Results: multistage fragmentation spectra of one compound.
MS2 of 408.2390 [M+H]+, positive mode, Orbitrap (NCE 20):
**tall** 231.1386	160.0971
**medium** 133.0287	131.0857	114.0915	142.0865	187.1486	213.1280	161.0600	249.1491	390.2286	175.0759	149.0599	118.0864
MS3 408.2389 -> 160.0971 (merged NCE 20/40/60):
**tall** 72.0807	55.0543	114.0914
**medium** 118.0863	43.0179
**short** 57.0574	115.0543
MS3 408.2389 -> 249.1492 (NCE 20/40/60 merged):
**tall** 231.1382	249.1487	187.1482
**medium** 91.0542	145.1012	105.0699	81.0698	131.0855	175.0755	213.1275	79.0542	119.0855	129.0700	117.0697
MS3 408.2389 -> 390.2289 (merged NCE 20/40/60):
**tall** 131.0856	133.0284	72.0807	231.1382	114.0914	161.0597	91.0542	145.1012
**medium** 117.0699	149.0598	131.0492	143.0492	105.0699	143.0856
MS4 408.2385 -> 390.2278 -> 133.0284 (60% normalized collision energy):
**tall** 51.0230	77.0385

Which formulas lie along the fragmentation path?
C22H34NO6+ -(C15H20O3)-> C7H14NO3+
C22H34NO6+ -(C7H13NO3)-> C15H21O3+
C22H34NO6+ -(H2O)-> C22H32NO5+ -(C14H27NO3)-> C8H5O2+
- Predicted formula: C22H33NO6
- Compound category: Naphthofurans
- NP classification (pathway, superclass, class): Terpenoids; Sesquiterpenoids; Drimane sesquiterpenoids
- Best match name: Berkedrimane B
- Which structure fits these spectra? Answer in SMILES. C12(C)C(OC(=O)C(NC(C)=O)C(C)C)CCC(C)(C)C1CC=C1C(=O)OCC12O
- Known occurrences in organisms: Penicillium solitum
